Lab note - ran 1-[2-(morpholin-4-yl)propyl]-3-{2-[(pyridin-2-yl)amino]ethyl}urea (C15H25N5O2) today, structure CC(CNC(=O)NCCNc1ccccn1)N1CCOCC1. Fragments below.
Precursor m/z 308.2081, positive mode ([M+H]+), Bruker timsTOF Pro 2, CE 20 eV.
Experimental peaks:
mz 121.077 intensity 13 "C7H9N2+" | mz 128.108 intensity 4 "C7H14NO+" | mz 138.103 intensity 53 "C7H12N3+" | mz 145.134 intensity 21 "C7H17N2O+" | mz 164.082 intensity 73 "C8H10N3O+" | mz 171.113 intensity 100 "C8H15N2O2+" | mz 221.141 intensity 6 "C11H17N4O+" | mz 308.208 intensity 30 "C15H26N5O2+"
